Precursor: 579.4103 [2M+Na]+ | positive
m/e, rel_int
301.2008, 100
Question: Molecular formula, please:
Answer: C15H26N4O
Question: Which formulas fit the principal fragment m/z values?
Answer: 301.2008 C15H26N4NaO+
Question: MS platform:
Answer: Bruker timsTOF Pro 2
Question: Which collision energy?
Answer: 40 eV
Question: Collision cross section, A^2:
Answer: 251.5
